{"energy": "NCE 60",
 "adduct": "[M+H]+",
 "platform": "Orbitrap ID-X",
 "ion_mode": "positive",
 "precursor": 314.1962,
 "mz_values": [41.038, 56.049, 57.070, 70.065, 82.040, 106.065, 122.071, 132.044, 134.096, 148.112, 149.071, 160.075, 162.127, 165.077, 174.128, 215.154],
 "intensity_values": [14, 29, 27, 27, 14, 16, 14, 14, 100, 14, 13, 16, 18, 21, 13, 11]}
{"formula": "C17H23N5O", "groups": "urea, benzene ring", "smiles": "CC(C)(C)c1ccc(NC(=O)N2CC(Cn3ccnn3)C2)cc1"}
